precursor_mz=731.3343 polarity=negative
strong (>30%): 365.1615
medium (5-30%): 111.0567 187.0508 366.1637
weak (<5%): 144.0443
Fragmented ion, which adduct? [2M-H]-. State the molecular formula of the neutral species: C20H22N4O3. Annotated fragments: 365.1615 C20H21N4O3-, 187.0508 C10H7N2O2-, 144.0443 C9H6NO-, 111.0567 C5H7N2O-. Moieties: amide; benzene ring; pyridine; piperidine. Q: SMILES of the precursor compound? [nH]1c(C(=O)N2CCCC(c3noc(C(C)C)n3)C2)cc(=O)c2ccccc12. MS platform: Bruker timsTOF Pro 2. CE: 20/40/60 eV combined. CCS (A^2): 270.6.
